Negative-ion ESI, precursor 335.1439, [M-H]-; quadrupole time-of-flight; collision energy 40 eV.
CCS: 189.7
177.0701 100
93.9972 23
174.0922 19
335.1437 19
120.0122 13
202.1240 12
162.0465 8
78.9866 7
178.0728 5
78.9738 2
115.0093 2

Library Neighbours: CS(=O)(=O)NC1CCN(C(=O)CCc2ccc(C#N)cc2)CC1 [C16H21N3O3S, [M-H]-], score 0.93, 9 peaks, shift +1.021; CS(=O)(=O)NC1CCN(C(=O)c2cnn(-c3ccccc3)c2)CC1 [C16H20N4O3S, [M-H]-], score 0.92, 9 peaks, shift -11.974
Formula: C17H24N2O3S
Fragments: 202.1240 C13H16NO-, 177.0701 C6H13N2O2S-, 174.0922 C11H12NO-, 162.0465 C5H10N2O2S-, 120.0122 C3H6NO2S-, 93.9972 CH4NO2S-, 78.9866 CH3O2S-
Smiles: CS(=O)(=O)NC1CCN(C(=O)C2CCc3ccccc3C2)CC1
Name: N-[1-(1,2,3,4-tetrahydronaphthalene-2-carbonyl)piperidin-4-yl]methanesulfonamide
